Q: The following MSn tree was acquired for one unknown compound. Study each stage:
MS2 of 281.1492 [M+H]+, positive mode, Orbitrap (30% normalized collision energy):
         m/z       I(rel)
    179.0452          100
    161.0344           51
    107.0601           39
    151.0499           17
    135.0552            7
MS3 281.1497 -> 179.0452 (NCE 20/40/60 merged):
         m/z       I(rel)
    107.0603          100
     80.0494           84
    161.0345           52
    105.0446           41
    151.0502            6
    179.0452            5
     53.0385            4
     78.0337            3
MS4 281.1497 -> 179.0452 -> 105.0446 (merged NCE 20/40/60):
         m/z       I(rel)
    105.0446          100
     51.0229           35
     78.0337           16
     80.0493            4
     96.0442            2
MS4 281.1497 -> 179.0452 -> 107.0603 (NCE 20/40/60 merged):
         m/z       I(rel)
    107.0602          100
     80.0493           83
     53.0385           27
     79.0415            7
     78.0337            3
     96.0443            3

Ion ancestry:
C14H21N2O4+ -(C6H14O)-> C8H7N2O3+ -(C2H2O3)-> C6H5N2+
C14H21N2O4+ -(C6H14O)-> C8H7N2O3+ -(C2O3)-> C6H7N2+
Q: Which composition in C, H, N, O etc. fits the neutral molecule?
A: C14H20N2O4
Q: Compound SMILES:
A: CCOC(=O)C(NC(=O)OC(C)(C)C)c1ccncc1
